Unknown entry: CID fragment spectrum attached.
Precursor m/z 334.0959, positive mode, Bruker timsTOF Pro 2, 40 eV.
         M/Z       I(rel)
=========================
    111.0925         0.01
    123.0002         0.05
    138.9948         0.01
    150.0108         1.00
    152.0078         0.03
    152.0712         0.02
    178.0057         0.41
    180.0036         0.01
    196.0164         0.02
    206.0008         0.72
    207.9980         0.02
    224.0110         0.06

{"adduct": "[M+H]+", "formula": "C16H16ClN3O3", "smiles": "CC1CN(C(=O)c2coc(-c3ccccc3Cl)n2)CC1C(N)=O", "name": "(3S,4S)-1-[2-(2-chlorophenyl)-1,3-oxazole-4-carbonyl]-4-methylpyrrolidine-3-carboxamide"}
